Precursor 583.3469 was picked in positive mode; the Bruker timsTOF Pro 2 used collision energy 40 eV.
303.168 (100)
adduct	[2M+Na]+
formula	C15H24N2O3
fragments	303.168 C15H24N2NaO3+
